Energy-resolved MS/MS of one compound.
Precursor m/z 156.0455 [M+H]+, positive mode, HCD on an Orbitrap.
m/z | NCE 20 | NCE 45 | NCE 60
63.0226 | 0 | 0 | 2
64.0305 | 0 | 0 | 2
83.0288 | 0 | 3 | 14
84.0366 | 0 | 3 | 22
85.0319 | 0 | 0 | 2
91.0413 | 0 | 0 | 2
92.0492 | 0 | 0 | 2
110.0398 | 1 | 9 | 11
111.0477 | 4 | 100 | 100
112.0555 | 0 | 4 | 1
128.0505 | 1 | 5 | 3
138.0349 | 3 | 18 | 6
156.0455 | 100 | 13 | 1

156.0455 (C7H7FNO2+) is most intense at low collision energy but is overtaken by 111.0477 (C6H6FN+) at high collision energy.
{"fragments": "138.0349 C7H5FNO+; 111.0477 C6H6FN+; 110.0398 C6H5FN+", "formula": "C7H6FNO2", "smiles": "n1cc(F)cc(CC(=O)O)c1"}
